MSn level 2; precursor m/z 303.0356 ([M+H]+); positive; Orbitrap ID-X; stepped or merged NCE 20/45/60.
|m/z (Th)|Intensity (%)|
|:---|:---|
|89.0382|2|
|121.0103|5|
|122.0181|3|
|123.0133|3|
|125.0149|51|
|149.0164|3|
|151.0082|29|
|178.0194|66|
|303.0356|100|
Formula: C15H11ClN2OS
Please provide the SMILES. Clc1cccc(CSc2ccc(-c3ccco3)nn2)c1
